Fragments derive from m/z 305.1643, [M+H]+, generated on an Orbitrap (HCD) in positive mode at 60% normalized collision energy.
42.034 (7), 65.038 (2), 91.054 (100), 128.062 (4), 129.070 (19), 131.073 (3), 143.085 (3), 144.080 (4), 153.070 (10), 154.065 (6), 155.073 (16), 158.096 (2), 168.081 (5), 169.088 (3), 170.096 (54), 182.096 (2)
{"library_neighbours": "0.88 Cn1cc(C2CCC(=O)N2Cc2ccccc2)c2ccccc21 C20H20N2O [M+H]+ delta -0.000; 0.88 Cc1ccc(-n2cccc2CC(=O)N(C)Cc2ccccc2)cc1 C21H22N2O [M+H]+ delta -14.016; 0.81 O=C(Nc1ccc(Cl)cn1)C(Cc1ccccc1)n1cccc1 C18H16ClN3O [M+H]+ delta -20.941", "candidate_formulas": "C10H18F2N8O (-0.5 ppm), C12H21F5N2O (-1.3 ppm), C20H20N2O (-1.8 ppm), C9H22F2N4O5 (+3.9 ppm); 10 CHNOPSFCl formulas within 5 ppm", "formula": "C20H20N2O", "precursor_ion": "C20H21N2O+", "fragments": "170.096 C12H12N+, 129.070 C10H9+, 91.054 C7H7+", "smiles": "Cc1[nH]c2ccccc2c1C1CCC(=O)N1Cc1ccccc1"}
